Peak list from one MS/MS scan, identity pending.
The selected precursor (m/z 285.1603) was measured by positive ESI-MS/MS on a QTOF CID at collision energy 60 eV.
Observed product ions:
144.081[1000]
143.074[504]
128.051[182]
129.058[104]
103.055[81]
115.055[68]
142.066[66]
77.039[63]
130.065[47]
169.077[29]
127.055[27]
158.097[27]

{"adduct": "[M+H]+", "fragments": "144.081 C10H10N+, 143.074 C10H9N+, 142.066 C10H8N+, 129.058 C9H7N+, 128.051 C9H6N+", "diagnostic_ions": "77.039 = phenyl", "formula": "C17H20N2O2", "name": "4-methyl-1-(2-methylquinoline-4-carbonyl)piperidin-4-ol", "smiles": "Cc1cc(C(=O)N2CCC(C)(O)CC2)c2ccccc2n1"}
